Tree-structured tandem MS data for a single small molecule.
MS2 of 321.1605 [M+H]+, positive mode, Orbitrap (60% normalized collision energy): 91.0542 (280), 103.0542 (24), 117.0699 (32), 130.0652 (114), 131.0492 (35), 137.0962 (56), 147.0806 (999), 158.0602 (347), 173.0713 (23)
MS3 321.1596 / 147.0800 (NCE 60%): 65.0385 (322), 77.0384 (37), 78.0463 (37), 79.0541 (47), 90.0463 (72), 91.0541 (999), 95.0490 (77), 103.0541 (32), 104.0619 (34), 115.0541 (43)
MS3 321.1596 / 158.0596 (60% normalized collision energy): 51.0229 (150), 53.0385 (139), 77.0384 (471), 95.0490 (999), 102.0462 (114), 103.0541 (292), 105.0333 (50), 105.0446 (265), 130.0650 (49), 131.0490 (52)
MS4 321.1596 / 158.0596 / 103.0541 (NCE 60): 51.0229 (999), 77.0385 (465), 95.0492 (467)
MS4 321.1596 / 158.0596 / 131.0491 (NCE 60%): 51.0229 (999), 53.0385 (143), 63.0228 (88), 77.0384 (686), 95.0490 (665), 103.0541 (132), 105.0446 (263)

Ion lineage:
C20H21N2O2+, minus C10H10N2O gives C10H11O+
C20H21N2O2+, minus C10H13NO gives C10H8NO+, minus C2HNO gives C8H7+
C20H21N2O2+, minus C10H13NO gives C10H8NO+, minus CHN gives C9H7O+
{"formula": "C20H20N2O2", "smiles": "CCCc1ccc(C(=O)NCc2ccc(-c3ccoc3)nc2)cc1"}
